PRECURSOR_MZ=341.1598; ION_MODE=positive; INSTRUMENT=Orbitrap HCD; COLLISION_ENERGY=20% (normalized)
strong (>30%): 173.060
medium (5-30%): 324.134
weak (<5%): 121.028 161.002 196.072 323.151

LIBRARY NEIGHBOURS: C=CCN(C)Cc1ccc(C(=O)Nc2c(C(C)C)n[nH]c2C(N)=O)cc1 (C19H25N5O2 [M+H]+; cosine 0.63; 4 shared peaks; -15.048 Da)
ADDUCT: [M+H]+
NEUTRAL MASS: 340.1535
FORMULA: C18H20N4O3
PRECURSOR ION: C18H21N4O3+
FRAGMENTS: 324.134 C18H18N3O3+; 323.151 C18H19N4O2+; 173.060 C11H9O2+
SMILES: C#CCCOc1ccc(C(=O)Nc2c(C(N)=O)n[nH]c2C(C)C)cc1
